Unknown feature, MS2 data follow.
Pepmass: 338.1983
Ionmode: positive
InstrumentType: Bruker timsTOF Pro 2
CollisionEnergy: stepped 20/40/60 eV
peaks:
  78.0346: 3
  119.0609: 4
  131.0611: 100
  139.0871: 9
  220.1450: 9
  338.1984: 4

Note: [M+H]+ assumed; M = 338.1983 - 1.0073 = 337.1910 Da.
Mass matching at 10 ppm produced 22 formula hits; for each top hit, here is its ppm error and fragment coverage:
C16H24FN5O2 -1.1 ppm, 100%
C19H23N5O +2.3 ppm, 100%
C17H28N3O2P -2.6 ppm, 100%
C18H28ClN3O -3.2 ppm, 100%
C16H27N5OS -7.7 ppm, 100%
Rather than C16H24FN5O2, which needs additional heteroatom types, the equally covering C19H23N5O is selected (+2.3 ppm, RDBE 11).
Main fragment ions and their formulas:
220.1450 C12H18N3O+, loss of C7H6N2
139.0871 C7H11N2O+, loss of C12H13N3
131.0611 C8H7N2+, loss of C11H17N3O
119.0609 C7H7N2+, loss of C12H17N3O
Verdict: c1ccn2c(CN3CCCCC3c3nnc(C4CCC4)o3)cnc2c1 (formula C19H23N5O).
